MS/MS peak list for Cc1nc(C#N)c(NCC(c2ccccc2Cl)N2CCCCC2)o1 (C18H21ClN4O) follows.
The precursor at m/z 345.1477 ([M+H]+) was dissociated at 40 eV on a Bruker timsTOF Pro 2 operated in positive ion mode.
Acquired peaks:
Ion m/z  int  Annotation
86.0970  100.0  C5H12N+
107.0245  65.6  C5H3N2O+
154.0421  43.7  C8H9ClN+
155.0608  32.8
176.0263  30.7  C10H7ClN+
79.0296  27.5  C4H3N2+
149.0154  24.8  C9H6Cl+
125.0155  23.6  C7H6Cl+
174.0109  20.7
140.0499  16.1
260.0584  14.4  C13H11ClN3O+
192.0214  14.1
141.0573  13.5  C10H7N+
222.1045  13.2  C13H17ClN+
242.0482  10.6  C13H9ClN3+
219.0329  9.7
191.0375  8.0
137.0159  6.7  C8H6Cl+
164.0266  6.6  C9H7ClN+
180.0215  6.0
